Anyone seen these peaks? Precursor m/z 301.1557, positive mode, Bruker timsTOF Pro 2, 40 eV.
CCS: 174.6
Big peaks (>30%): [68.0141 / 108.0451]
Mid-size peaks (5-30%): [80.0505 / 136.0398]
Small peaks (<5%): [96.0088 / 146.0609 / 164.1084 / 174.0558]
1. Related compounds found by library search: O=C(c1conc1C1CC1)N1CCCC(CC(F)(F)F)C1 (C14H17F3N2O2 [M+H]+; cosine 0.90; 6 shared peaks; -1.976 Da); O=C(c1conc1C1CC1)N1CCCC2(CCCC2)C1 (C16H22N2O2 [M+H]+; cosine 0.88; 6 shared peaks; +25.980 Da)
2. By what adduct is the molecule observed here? [M+H]+
3. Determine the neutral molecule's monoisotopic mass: 300.1474
4. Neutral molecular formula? C17H20N2O3
5. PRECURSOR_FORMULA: C17H21N2O3+
6. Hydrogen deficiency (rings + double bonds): 9
7. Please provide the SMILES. Cc1cc(O)c(C(C)C)cc1NC(=O)c1conc1C1CC1
